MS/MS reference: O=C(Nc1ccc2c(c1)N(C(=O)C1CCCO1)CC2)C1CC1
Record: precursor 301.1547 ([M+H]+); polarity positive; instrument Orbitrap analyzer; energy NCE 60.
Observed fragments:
30-100% at m/z 71.0490 [C4H7O+],135.0916 [C8H11N2+].
5-30% at m/z 41.0386 [C3H5+],43.0542 [C3H7+],69.0334 [C4H5O+],133.0760 [C8H9N2+],136.0757,161.0710 [C9H9N2O+],203.1179 [C12H15N2O+].
0-5% at m/z 118.0651 [C8H8N+],175.1230 [C11H15N2+].
